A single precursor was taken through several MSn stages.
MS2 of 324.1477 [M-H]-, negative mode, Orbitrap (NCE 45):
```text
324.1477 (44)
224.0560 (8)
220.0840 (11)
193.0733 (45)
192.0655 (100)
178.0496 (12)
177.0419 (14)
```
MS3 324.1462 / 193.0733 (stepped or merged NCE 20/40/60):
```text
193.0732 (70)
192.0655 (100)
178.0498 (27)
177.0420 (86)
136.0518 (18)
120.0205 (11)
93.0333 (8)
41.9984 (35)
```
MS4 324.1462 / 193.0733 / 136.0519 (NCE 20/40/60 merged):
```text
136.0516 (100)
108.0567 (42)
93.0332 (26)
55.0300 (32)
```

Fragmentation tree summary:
C17H18N5O2-, minus C9H9N gives C8H9N4O2-, minus C2H3NO gives C6H6N3O-
{"formula": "C17H19N5O2", "smiles": "Cn1c(=O)c2[nH]c(CN3CCc4ccccc4C3)nc2n(C)c1=O"}
